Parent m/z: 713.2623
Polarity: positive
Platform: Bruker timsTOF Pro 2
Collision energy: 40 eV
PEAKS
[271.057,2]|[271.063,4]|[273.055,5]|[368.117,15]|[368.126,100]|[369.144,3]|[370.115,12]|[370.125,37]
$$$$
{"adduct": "[2M+Na]+", "formula": "C17H20ClN5O", "precursor_ion": "C34H40Cl2N10NaO2+"}
